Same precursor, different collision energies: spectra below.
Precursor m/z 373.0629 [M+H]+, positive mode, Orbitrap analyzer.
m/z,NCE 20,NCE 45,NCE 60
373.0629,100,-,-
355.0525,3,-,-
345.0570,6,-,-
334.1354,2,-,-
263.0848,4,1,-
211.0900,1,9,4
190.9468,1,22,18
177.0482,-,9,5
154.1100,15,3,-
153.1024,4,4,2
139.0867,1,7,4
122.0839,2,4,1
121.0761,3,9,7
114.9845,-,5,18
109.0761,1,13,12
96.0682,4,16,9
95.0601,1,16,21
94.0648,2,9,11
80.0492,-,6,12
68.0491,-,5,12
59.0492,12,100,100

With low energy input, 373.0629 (C13H17N4O5S2+) is the prominent product ion; with high energy input, 59.0492 (C3H7O+) is.
Fragment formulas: 190.9468 C5H3O4S2+; 59.0492 C3H7O+
Which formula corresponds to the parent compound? C13H16N4O5S2
Best-matching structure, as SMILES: COCCn1nnc2c1CCN(S(=O)(=O)c1cc(C(=O)O)cs1)C2
